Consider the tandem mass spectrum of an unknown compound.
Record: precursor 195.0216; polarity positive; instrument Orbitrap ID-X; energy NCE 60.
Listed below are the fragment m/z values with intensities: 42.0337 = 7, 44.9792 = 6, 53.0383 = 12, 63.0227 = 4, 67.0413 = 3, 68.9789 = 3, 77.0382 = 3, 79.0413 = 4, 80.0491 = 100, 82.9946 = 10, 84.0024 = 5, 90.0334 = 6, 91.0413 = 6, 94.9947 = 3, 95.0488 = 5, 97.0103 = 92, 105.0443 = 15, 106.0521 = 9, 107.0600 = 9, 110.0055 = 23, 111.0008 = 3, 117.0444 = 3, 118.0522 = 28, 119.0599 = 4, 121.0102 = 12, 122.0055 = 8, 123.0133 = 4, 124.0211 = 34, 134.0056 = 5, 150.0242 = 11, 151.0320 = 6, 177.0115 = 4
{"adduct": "[M+H]+", "formula": "C8H6N2O2S", "smiles": "O=C(O)c1ccc(-c2ccn[nH]2)s1"}
